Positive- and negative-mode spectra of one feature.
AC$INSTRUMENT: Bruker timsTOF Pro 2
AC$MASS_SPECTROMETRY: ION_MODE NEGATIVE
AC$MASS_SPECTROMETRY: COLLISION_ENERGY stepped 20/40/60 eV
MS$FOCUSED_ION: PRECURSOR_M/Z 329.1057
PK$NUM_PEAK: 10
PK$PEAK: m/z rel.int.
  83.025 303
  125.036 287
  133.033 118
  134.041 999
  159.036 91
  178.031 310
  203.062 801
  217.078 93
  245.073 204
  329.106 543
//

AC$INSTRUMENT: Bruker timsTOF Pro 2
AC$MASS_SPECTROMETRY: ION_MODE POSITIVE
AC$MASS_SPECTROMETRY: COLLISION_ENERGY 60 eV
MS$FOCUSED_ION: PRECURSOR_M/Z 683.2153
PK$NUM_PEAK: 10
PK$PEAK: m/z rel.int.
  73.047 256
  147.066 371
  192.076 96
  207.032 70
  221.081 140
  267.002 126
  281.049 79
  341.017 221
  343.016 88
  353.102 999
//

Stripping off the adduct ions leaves 330.1130 from 329.1057 as [M-H]-; 330.1130 from 683.2153 as [2M+Na]+.
Proposed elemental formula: C16H15FN4O3. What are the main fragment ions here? from the [2M+Na]+ precursor, 353.102 C16H15FN4NaO3+. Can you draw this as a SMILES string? Cc1nnc(C2CN(C(=O)c3cc4c(F)cccc4[nH]3)CCO2)o1. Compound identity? 4-fluoro-2-[2-(5-methyl-1,3,4-oxadiazol-2-yl)morpholine-4-carbonyl]-1H-indole.
